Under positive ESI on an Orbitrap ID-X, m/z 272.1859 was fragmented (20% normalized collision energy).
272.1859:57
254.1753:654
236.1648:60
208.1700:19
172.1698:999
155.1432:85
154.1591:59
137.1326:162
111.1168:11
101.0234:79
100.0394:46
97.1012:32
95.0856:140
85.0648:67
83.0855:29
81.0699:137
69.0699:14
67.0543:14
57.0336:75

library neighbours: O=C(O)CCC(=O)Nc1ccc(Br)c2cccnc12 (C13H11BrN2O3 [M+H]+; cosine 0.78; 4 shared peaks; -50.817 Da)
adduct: [M+H]+
neutral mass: 271.1784
candidate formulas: C14H25NO4 (+1.0 ppm), C15H21N5 (-4.0 ppm)
formula: C14H25NO4
precursor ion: C14H26NO4+
class: Fatty Acyls / Fatty amides
smiles: CCCCCCCC(=O)C(C)NC(=O)CCC(=O)O
